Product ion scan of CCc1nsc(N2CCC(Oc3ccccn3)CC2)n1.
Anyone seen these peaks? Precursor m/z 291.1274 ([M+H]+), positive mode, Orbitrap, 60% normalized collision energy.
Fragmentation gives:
s, over 30%: 142.0431 [C5H8N3S+] | m, 5 to 30%: 55.0289; 55.0540 [C4H7+]; 56.0493 [C3H6N+]; 59.9900; 82.0648 [C5H8N+]; 87.0009 [C2H3N2S+]; 87.0260; 88.0212; 96.0441 [C5H6NO+]; 108.0679; 109.0757; 114.0369; 115.0322 [C4H7N2S+]; 141.0479 [C6H9N2S+] | w, up to 5%: 44.9792; 80.0492 [C5H6N+]; 85.0104; 168.0588 [C7H10N3S+]; 196.0902 [C9H14N3S+]
